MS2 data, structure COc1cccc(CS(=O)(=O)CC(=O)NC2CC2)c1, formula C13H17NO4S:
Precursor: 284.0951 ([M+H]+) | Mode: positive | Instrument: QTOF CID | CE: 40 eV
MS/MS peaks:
Mass Intensity
91.054 25
106.041 4
121.065 100
122.074 4
131.048 5
